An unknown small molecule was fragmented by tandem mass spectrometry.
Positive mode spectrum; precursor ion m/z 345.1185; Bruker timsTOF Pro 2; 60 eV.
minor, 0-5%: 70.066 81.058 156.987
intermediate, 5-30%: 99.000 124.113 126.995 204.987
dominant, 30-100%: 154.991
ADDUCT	[M+H]+
FORMULA	C16H19ClF2N2O2
SMILES	C1(N2CCCC2)CC(NC(=O)c2ccc(OC(F)F)c(Cl)c2)C1
